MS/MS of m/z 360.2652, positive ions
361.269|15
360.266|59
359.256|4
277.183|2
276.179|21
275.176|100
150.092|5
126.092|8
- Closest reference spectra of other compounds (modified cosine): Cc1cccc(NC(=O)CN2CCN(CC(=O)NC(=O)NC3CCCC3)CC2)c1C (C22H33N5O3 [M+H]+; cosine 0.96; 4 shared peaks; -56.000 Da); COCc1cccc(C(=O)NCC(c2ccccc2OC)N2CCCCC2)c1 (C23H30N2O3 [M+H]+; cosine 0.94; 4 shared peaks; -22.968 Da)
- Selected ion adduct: [M+H]+
- What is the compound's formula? C21H33N3O2
- Precursor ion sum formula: C21H34N3O2+
- Which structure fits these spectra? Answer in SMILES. COc1ccccc1C(CNC(=O)C(C)C1CCNC1)N1CCCCC1
- MS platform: Bruker timsTOF Pro 2
- CE: 20 eV
- Collision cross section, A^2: 189.8
